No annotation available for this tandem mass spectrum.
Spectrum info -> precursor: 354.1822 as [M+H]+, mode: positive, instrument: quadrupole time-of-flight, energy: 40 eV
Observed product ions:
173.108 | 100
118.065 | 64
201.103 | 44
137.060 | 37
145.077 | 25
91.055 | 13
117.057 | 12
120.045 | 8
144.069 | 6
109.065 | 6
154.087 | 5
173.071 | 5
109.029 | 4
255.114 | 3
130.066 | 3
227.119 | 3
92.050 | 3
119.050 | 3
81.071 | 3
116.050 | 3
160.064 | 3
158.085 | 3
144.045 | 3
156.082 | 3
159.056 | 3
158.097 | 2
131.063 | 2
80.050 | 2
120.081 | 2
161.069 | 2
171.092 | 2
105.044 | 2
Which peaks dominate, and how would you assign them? 201.103 C12H13N2O+, 173.108 C11H13N2+, 145.077 C9H9N2+, 137.060 C8H9O2+, 120.045 C7H6NO+, 118.065 C8H8N+, 117.057 C8H7N+, 91.055 C7H7+. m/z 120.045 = C7H6NO+. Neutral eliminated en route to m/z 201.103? C8H11NO2. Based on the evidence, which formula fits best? C20H23N3O3. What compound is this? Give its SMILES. CC(C)c1ccoc1C(=O)NC1CC(=O)N(C2CC2)C1c1cccnc1.
